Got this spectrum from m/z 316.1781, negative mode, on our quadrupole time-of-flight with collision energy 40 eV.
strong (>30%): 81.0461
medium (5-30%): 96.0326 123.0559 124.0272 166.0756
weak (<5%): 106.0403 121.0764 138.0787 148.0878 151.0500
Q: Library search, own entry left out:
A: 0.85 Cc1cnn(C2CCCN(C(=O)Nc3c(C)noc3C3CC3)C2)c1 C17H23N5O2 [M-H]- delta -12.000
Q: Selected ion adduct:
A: [M-H]-
Q: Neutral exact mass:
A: 317.1852
Q: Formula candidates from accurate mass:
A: C16H23N5O2 (+0.6 ppm), C11H26F3N5S (-2.3 ppm), C10H25F2N5O4 (-6.6 ppm), C16H28FNO2S (+9.1 ppm), C13H27N5O2S (-10.0 ppm); 15 CHNOPSFCl formulas within 10 ppm
Q: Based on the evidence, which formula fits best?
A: C16H23N5O2
Q: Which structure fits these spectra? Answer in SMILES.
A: Cc1cnn(C2CCN(C(=O)Nc3c(C)noc3C(C)C)C2)c1
